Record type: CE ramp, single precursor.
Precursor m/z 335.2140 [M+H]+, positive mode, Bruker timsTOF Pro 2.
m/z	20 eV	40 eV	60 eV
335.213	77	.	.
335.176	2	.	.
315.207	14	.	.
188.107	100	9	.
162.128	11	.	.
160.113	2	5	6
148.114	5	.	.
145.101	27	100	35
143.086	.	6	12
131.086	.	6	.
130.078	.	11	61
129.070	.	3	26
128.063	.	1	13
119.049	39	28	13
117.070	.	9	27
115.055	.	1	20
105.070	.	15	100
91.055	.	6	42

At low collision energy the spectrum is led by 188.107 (C12H14NO+); at high energy, 105.070 (C8H9+) takes over.
Question: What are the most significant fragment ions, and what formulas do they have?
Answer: 315.207 C19H27N2O2+; 188.107 C12H14NO+; 145.101 C11H13+; 143.086 C11H11+; 130.078 C10H10+; 129.070 C10H9+; 128.063 C7H9FO+; 117.070 C6H10FO+
Question: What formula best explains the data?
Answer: C19H27FN2O2
Question: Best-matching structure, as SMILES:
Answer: Cc1ccc(C2CCCN2C(=O)NCC2(CF)CCOCC2)cc1
